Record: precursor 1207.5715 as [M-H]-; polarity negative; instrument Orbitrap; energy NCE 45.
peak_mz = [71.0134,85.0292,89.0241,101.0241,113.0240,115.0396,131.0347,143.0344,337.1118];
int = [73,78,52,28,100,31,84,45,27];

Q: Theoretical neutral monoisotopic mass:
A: 1208.5826
Q: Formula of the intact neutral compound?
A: C57H92O27
Q: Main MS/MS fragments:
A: 131.0347 C5H7O4-; 113.0240 C5H5O3-; 89.0241 C3H5O3-; 85.0292 C4H5O2-; 71.0134 C3H3O2-
Q: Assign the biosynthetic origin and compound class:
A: Terpenoids / Triterpenoids / Oleanane triterpenoids
Q: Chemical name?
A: Butyroside A
Q: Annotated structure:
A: CC1OC(OC2C(OC(=O)C34CCC(C)(C)CC3C3=CCC5C6(C)CC(O)C(OC7OC(CO)C(O)C(O)C7O)C(C)(CO)C6C(O)CC5(C)C3(C)CC4)OCC(O)C2O)C(O)C(O)C1OC1OCC(O)C(OC2OCC(O)(CO)C2O)C1O
